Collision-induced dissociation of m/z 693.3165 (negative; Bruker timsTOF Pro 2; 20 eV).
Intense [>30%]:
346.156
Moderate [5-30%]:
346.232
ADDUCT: [2M-H]-
FORMULA: C21H21N3O2
FRAGMENTS: 346.156 C21H20N3O2-
